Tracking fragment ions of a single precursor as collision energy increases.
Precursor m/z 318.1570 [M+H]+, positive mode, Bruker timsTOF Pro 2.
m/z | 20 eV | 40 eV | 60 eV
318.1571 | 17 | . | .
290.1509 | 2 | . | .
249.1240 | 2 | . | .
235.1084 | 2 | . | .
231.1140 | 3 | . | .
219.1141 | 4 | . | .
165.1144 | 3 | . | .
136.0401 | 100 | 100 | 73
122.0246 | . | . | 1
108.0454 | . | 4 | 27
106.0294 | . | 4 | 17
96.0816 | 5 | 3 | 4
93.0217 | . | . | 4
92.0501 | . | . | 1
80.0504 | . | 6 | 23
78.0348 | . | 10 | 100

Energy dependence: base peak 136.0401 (C7H6NO2+) at low CE -> 78.0348 (C5H4N+) at high CE.
1. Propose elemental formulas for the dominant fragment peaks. 136.0401 C7H6NO2+, 108.0454 C6H6NO+, 106.0294 C6H4NO+, 80.0504 C5H6N+, 78.0348 C5H4N+
2. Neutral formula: C15H19N5O3
3. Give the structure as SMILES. COc1ncccc1C(=O)N1CCCC(O)(Cn2ccnn2)C1
